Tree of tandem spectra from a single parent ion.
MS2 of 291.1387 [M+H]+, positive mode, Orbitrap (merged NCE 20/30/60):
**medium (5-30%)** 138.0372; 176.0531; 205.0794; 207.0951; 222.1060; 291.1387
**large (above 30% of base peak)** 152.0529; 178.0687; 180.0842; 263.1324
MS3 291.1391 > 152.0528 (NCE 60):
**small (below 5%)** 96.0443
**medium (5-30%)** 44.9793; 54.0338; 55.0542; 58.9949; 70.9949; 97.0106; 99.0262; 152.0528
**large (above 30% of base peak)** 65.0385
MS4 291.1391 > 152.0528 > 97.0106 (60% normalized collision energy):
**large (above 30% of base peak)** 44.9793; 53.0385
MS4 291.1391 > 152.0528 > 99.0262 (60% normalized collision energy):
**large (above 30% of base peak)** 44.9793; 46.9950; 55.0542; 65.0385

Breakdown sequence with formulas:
C13H19N6S+ -(C5H9N5)-> C8H10NS+ -(C3H5N)-> C5H5S+
C13H19N6S+ -(C5H9N5)-> C8H10NS+ -(C3H3N)-> C5H7S+
{"formula": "C13H18N6S", "smiles": "Cn1nnnc1N1CCCC(c2nc3c(s2)CCC3)C1"}
